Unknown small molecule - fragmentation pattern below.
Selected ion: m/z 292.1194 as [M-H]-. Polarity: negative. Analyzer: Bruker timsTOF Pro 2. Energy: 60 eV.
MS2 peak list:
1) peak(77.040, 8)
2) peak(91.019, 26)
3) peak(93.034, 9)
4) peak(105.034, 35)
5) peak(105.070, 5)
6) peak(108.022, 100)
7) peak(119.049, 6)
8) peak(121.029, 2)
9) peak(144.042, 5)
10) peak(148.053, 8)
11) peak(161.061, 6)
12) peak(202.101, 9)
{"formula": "C15H19NO5", "name": "4-[(3,4-dihydro-2H-1,5-benzodioxepin-7-yl)formamido]-3-methylbutanoic acid", "smiles": "C(C(=O)O)C(C)CNC(=O)c1ccc2c(c1)OCCCO2"}
